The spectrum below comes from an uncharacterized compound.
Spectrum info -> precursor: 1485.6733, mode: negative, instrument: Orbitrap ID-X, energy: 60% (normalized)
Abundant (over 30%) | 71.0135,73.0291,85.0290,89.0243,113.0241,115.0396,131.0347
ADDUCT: [M+HCOO]-
PRECURSOR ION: C68H109O35-
FRAGMENTS: 131.0347 C5H7O4-; 85.0290 C4H5O2-; 71.0135 C3H3O2-
DIAGNOSTIC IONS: 113.0241 = hexuronic-acid or hexose ring fragment
FORMULA: C67H108O33
NP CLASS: Terpenoids; Triterpenoids
SMILES: CC1OC(OC2C(OC(=O)C34CCC(C)(C)CC3C3=CCC5C6(C)CCC(OC7OC(COC8OCC(O)C(O)C8O)C(O)C(O)C7O)C(C)(C)C6CCC5(C)C3(C)CC4O)OCC(O)C2O)C(O)C(OC2OCC(O)(CO)C2O)C1OC1OCC(O)C(OC2OCC(O)C(O)C2O)C1O
NAME: Astersaponin B
